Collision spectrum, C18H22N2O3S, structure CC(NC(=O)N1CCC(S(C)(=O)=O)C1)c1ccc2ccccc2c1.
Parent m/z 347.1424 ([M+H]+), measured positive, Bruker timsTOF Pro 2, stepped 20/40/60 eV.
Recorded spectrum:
+++ (30-100%):
155.086
++ (5-30%):
127.055, 129.070, 150.059, 153.071, 154.078, 176.038, 193.065
